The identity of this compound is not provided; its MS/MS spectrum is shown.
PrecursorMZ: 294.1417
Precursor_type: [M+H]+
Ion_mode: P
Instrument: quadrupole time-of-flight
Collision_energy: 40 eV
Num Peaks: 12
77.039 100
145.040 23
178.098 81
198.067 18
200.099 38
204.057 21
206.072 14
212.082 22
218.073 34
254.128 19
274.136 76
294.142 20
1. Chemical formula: C15H17F2N3O
2. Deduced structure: CC1(C)CCc2nnc(C(F)(F)Oc3ccccc3)n2C1
